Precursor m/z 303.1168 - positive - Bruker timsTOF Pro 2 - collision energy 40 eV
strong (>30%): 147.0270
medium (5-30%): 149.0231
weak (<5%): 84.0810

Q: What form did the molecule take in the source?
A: [M+H]+
Q: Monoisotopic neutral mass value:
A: 302.1089
Q: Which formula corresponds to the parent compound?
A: C16H18N2O2S
Q: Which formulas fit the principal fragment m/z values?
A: 147.0270 C9H7S+
Q: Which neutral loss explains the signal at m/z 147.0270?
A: C7H12N2O2
Q: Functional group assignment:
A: amide, lactam, benzene ring, thiophene
Q: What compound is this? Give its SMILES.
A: CN1CC(C(=O)N(C)Cc2csc3ccccc23)CC1=O
Q: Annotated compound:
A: N-[(1-benzothiophen-3-yl)methyl]-N,1-dimethyl-5-oxopyrrolidine-3-carboxamide
